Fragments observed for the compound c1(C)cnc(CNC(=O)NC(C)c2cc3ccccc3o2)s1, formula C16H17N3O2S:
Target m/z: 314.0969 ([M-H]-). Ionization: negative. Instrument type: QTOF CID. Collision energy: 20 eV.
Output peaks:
238.1018:4
208.0582:6
208.0531:25
189.0737:2
160.0772:100 C10H10NO-
143.0485:6 C10H7O-
Collision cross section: 178.8
